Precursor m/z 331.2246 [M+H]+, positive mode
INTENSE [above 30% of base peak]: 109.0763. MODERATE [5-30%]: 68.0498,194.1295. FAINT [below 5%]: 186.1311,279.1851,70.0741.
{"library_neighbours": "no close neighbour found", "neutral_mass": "330.2168", "candidate_formulas": "C17H26N6O (+1.6 ppm), C16H30N2O5 (+5.6 ppm), C14H30N6OS (-8.7 ppm); 17 CHNOPSFCl formulas within 10 ppm", "formula": "C17H26N6O", "fragments": "194.1295 C10H16N3O+, 109.0763 C6H9N2+, 68.0498 C4H6N+", "smiles": "Cc1n[nH]c(C)c1CNCC1CCC(=O)N(C)C1c1cnn(C)c1", "instrument": "Bruker timsTOF Pro 2", "collision_energy": "40 eV", "ccs": "199.7"}
